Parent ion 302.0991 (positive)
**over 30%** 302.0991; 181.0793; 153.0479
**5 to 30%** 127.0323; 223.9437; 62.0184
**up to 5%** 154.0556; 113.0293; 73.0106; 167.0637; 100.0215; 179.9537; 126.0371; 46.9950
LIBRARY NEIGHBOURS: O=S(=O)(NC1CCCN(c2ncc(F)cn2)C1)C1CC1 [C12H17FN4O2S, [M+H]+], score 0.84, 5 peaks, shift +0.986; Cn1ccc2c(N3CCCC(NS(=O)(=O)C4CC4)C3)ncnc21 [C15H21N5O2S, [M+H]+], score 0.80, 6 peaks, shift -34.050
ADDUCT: [M+H]+
CANDIDATE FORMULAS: C12H19N3O2S2 (-0.2 ppm), C17H13F2NO2 (+1.3 ppm), C10H20ClNO7 (-3.3 ppm), C9H17F2N3O4S (+3.5 ppm), C12H14ClF2N5 (+4.1 ppm); 23 CHNOPSFCl formulas within 5 ppm
FORMULA: C12H19N3O2S2
FRAGMENTS: 181.0793 C9H13N2S+; 154.0556 C7H10N2S+; 153.0479 C7H9N2S+; 127.0323 C5H7N2S+; 113.0293 C5H7NS+; 62.0184 C2H6S+
GROUPS: sulfonamide; piperidine; thiazole
SMILES: N1(c2ncc(C)s2)CCCC(NS(=O)(=O)C2CC2)C1
INSTRUMENT: Orbitrap ID-X
COLLISION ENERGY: stepped or merged NCE 20/45/60
